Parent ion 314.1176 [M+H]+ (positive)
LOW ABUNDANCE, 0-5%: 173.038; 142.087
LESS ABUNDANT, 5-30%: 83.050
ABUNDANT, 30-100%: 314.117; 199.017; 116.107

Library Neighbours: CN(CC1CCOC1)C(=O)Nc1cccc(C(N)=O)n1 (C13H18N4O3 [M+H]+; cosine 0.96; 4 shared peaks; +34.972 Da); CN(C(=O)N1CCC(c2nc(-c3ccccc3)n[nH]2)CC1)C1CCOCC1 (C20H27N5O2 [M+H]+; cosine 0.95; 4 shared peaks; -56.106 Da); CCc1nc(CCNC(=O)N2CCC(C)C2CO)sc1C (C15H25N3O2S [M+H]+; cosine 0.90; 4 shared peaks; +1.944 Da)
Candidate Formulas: C13H19N3O4S (+2.2 ppm), C12H21ClFNO5 (+3.5 ppm), C10H21Cl2N5O2 (+9.9 ppm); 45 CHNOPSFCl formulas within 10 ppm
Formula: C13H19N3O4S
Precursor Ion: C13H20N3O4S+
Smiles: CN(CC1CCOC1)C(=O)Nc1ccc(S(C)(=O)=O)nc1
Name: 1-(6-methanesulfonylpyridin-3-yl)-3-methyl-3-[(oxolan-3-yl)methyl]urea
Instrument: Bruker timsTOF Pro 2
Collision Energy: 20 eV
Ccs: 173.6
